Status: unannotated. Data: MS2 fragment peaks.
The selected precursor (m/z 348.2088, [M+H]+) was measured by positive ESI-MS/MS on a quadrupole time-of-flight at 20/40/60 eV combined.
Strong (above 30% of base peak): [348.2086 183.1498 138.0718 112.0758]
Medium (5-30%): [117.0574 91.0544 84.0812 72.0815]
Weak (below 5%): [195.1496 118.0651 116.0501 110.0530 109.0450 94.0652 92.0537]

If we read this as [M+H]+, the neutral should be 348.2088 - 1.0073 = 347.2015 Da.
29 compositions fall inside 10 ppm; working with C19H26FN3O2 (+1.8 ppm; RDBE 8).
Consistent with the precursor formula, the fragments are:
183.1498 C10H19N2O+, loss of C9H8FNO
138.0718 C8H9FN+, loss of C11H18N2O2
112.0758 C6H10NO+, loss of C13H17FN2O
91.0544 C7H7+, loss of C12H20FN3O2
72.0815 C4H10N+, loss of C15H17FN2O2
Identity: 2-[(2-fluoro-3-methylphenyl)amino]-1-[4-(pyrrolidine-1-carbonyl)piperidin-1-yl]ethan-1-one, C19H26FN3O2, structure Cc1cccc(NCC(=O)N2CCC(C(=O)N3CCCC3)CC2)c1F.
